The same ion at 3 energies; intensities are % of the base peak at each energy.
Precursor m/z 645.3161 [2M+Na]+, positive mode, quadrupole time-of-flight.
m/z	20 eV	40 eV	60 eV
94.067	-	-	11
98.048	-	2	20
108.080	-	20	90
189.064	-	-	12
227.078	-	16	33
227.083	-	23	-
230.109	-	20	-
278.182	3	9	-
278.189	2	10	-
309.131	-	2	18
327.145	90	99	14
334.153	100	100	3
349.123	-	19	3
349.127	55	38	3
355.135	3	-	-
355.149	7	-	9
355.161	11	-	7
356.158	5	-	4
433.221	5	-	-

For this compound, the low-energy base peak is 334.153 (C18H21N3NaO2+) and the high-energy base peak is 108.080 (C7H10N+).
fragments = 334.153 C18H21N3NaO2+, 108.080 C7H10N+, 94.067 C6H8N+
formula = C18H21N3O2
smiles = Cc1ccc(CNC(=O)c2ccc(NC(=O)C3CC3)cc2)n1C
